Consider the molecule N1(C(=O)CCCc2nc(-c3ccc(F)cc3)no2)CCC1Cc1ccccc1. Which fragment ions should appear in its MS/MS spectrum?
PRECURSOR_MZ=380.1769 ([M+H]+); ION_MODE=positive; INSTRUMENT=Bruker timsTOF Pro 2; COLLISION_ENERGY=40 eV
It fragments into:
**s, above 30% of base peak** 137.051, 131.086, 91.055
**m, 5-30%** 216.139, 205.078, 191.062, 163.031, 151.067, 129.070, 116.062, 86.061
**w, below 5%** 233.073, 162.072, 148.113, 115.055, 98.061
